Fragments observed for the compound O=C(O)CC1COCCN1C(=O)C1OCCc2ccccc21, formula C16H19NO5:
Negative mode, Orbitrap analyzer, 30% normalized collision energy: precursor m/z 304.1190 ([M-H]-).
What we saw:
• 304.1186:3 C16H18NO5-
• 260.1284:22 C15H18NO3-
• 202.0866:11 C12H12NO2-
• 144.0660:100 C6H10NO3-
• 133.0653:24 C9H9O-
• 131.0497:6 C9H7O-
• 83.0133:2 C4H3O2-
• 57.0341:16 C3H5O-
• 41.9981:4 CNO-
